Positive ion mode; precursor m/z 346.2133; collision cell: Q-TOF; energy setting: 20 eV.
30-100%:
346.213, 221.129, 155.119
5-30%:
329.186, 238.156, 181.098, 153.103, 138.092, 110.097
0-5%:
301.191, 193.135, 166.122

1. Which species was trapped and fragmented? [M+H]+
2. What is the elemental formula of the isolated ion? C19H28N3O3+
3. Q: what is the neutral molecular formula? C19H27N3O3
4. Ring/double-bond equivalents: 8
5. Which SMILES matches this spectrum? Cc1cccc(OCC(C)NC(=O)N2CC3CCCC3(C(N)=O)C2)c1
